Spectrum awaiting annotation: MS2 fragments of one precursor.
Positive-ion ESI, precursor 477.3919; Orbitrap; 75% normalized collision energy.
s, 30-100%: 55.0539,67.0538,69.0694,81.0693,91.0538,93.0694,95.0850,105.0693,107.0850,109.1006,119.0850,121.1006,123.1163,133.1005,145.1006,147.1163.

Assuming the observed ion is [M+H]+, M is 477.3919 - 1.0073 = 476.3846 Da.
Considering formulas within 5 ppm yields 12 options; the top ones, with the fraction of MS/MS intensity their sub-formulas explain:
C31H53FS -1.2 ppm, 100%
C26H48N6O2 +1.6 ppm, 100%
C31H50F2O +3.5 ppm, 100%
C30H52O4 -4.1 ppm, 100%
Equal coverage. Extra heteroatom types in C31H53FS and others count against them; C30H52O4 stands (-4.1 ppm, RDBE 5).
The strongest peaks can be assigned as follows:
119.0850 C9H11+, loss of C21H42O4
109.1006 C8H13+, loss of C22H40O4
107.0850 C8H11+, loss of C22H42O4
105.0693 C8H9+, loss of C22H44O4
95.0850 C7H11+, loss of C23H42O4
81.0693 C6H9+, loss of C24H44O4
67.0538 C5H7+, loss of C25H46O4
Substructures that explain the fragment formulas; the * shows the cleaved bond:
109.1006 *C(*)(C)CCC=C(C)C
107.0850 *C(*)(C)CCC=C(C)C
81.0693 *CCC=C(C)C
67.0538 *CC=C(C)C
Where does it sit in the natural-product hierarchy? Terpenoids; Triterpenoids; Dammarane and Protostane triterpenoids
Which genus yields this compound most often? Panax
Identified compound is Protopanaxatriol; C30H52O4; CC(C)=CCCC(C)(O)C1CCC2(C)C1C(O)CC1C3(C)CCC(O)C(C)(C)C3C(O)CC12C
Stereochemistry: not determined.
